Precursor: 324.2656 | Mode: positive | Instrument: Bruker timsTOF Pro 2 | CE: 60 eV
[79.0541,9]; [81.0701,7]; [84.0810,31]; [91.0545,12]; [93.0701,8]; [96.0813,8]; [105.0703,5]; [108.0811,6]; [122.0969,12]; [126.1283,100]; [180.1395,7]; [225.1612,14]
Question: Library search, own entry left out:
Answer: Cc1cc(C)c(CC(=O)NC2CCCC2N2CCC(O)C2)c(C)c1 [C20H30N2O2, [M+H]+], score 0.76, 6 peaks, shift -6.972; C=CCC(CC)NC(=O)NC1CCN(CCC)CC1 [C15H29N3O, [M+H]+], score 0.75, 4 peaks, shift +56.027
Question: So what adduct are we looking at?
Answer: [M+H]+
Question: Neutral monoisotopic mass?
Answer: 323.2573
Question: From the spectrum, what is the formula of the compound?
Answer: C18H33N3O2
Question: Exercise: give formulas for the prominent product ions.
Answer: 225.1612 C12H21N2O2+; 126.1283 C8H16N+; 122.0969 C8H12N+; 91.0545 C7H7+; 84.0810 C5H10N+
Question: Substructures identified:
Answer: amide, tertiary amine, piperidine
Question: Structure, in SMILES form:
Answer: CC1CCN(CCN2CCC(C3OCCC3C(N)=O)CC2)CC1
